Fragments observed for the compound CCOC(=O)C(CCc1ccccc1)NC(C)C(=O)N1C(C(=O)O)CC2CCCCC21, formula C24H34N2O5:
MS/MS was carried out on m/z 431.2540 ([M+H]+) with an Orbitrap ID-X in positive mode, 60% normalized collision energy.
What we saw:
44.0493 <16>, 45.0333 <10>, 56.0492 <30>, 73.0644 <8>,
91.0539 <55>, 102.0546 <26>, 117.0695 <100>, 124.1118 <12>,
130.0859 <28>, 134.0961 <15>, 160.1117 <13>, 170.1175 <7>
